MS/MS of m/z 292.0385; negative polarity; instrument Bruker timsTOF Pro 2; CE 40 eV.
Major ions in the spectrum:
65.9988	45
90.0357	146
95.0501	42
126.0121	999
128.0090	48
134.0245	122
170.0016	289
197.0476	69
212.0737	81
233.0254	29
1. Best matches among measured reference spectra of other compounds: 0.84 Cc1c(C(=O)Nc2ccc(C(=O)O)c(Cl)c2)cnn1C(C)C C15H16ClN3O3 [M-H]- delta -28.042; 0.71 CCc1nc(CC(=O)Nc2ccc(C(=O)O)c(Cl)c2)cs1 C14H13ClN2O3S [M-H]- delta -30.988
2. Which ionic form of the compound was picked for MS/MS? [M-H]-
3. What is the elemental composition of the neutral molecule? C14H12ClNO4
4. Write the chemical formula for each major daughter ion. 212.0737 C13H10NO2-; 170.0016 C7H5ClNO2-; 134.0245 C7H4NO2-; 126.0121 C6H5ClN-; 90.0357 C6H4N-
5. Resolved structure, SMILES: Cc1cc(C(=O)Nc2ccc(C(=O)O)c(Cl)c2)c(C)o1
